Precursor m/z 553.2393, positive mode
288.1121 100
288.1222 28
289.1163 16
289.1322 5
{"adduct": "[2M+Na]+", "formula": "C13H19N3OS", "instrument": "Bruker timsTOF Pro 2", "collision_energy": "40 eV", "ccs": "231.3"}
